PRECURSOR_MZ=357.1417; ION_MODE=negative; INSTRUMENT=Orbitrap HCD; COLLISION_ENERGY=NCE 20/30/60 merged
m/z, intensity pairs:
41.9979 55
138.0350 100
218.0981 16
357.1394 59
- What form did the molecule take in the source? [M-H]-
- Based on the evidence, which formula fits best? C20H20F2N2O2
- Structure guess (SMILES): O=C(NC1CCC(NC(=O)c2cccc(F)c2)CC1)c1cccc(F)c1
